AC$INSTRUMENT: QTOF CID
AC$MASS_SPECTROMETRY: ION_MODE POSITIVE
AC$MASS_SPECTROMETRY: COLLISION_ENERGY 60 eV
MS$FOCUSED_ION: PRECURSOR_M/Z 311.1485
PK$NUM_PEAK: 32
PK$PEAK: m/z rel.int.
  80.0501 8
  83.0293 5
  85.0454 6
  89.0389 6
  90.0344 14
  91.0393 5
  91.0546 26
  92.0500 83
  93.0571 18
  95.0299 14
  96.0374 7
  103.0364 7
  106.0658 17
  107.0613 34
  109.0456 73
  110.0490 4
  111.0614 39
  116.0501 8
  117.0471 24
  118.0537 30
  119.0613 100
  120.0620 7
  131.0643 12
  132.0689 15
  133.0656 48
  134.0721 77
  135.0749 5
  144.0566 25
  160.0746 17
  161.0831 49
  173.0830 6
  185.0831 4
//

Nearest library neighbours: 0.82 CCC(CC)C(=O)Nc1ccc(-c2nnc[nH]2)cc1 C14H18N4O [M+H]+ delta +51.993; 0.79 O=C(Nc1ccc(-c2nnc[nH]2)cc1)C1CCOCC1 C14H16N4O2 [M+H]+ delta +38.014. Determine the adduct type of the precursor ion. [M+H]+. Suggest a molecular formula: C15H17F3N4. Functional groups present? aniline nitrogen, benzene ring, trifluoromethyl. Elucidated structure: FC(F)(F)C1CCCC(Nc2cccc(-c3nnc[nH]3)c2)C1.
